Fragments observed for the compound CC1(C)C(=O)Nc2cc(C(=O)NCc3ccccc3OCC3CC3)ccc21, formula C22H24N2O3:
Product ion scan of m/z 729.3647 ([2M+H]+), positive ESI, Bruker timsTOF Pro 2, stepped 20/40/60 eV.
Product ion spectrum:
Mass  Rel. Int.
161.099  70
188.073  91
259.145  51
312.140  62
365.187  999
CCS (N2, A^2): 250.8
